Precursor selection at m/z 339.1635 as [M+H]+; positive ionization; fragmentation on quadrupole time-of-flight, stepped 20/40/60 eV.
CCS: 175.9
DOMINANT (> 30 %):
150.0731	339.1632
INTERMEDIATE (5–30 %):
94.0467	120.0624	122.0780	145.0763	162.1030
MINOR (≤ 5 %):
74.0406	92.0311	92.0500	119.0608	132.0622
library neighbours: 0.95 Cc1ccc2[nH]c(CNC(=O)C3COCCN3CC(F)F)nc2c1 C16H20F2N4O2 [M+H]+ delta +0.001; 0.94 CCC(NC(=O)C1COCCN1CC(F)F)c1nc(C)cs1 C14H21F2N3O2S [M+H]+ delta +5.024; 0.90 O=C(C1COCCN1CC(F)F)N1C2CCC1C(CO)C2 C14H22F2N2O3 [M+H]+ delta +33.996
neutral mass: 338.1554
candidate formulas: C16H20F2N4O2 (+2.3 ppm), C16H29ClFO2P (-4.6 ppm), C13H27ClN4O2S (+5.6 ppm), C15H30O4S2 (-6.9 ppm), C19H27FS2 (+7.1 ppm); 45 CHNOPSFCl formulas within 10 ppm
formula: C16H20F2N4O2
precursor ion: C16H21F2N4O2+
fragments: 150.0731 C6H10F2NO+; 145.0763 C9H9N2+; 122.0780 C5H10F2N+; 120.0624 C5H8F2N+; 94.0467 C3H6F2N+
smiles: c1c(CNC(=O)C2COCCN2CC(F)F)nc2c(C)cccn12
name: 4-(2,2-difluoroethyl)-N-({8-methylimidazo[1,2-a]pyridin-2-yl}methyl)morpholine-3-carboxamide
